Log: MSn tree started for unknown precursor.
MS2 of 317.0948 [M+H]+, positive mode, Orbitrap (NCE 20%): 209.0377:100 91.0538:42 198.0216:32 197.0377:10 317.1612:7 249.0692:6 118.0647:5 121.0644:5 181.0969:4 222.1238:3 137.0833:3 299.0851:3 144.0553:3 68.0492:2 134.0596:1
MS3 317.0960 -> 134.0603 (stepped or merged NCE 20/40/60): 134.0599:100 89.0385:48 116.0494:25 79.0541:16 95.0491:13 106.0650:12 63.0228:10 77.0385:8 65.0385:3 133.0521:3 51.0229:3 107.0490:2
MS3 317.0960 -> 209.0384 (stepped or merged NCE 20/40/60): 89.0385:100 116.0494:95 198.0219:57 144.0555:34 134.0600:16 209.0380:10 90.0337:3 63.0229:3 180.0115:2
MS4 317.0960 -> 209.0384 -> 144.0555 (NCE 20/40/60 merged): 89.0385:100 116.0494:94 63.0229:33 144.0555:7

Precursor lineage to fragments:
C16H17N2O3S+ -(C8H9NO2S)-> C8H8NO+
C16H17N2O3S+ -(C7H8O)-> C9H9N2O2S+
FORMULA	C16H16N2O3S
SMILES	Cc1cccc(S(=O)(=O)N2CC3C4C=CC(O4)C3C2)c1C#N
